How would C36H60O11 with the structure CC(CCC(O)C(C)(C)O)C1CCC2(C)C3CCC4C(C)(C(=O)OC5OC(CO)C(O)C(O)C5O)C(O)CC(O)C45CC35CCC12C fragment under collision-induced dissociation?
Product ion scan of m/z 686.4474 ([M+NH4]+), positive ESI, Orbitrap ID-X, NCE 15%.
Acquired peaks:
| m/z | rel. int. |
|---|---|
| 180.0865 | 37 |
| 407.3310 | 20 |
| 409.3471 | 13 |
| 425.3415 | 27 |
| 435.3261 | 13 |
| 453.3363 | 100 |
| 471.3471 | 100 |
| 686.4472 | 21 |
